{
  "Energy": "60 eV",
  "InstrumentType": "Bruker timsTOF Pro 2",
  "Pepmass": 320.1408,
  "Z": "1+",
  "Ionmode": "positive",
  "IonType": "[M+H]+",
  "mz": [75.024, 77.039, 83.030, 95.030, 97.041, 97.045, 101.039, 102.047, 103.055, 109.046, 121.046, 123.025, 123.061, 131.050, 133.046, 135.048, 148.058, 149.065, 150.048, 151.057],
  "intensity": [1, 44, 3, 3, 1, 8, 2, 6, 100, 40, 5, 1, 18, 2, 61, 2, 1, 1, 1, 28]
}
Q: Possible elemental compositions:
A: C16H18FN3O3 (+1.0 ppm), C10H24Cl2FN5O (-2.1 ppm), C8H22FN5O5S (+3.0 ppm), C9H21N9S2 (-8.2 ppm), C13H22FN3O3S (-9.6 ppm); 44 CHNOPSFCl formulas within 10 ppm
Q: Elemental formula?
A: C16H18FN3O3
Q: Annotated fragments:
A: 151.057 C9H8FO+; 133.046 C9H6F+; 123.061 C8H8F+; 121.046 C8H6F+; 109.046 C7H6F+; 97.045 C6H6F+
Q: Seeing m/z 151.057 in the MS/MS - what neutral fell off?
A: C7H11N3O2
Q: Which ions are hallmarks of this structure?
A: 109.046 = fluorobenzyl
Q: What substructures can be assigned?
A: amide; benzene ring; pyrazole; aryl fluoride
Q: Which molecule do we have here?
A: 2-ethyl-5-fluoro-N-[(3S,4S)-4-(1H-pyrazol-4-yloxy)oxolan-3-yl]benzamide
Q: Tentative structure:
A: CCc1ccc(F)cc1C(=O)NC1COCC1Oc1cn[nH]c1
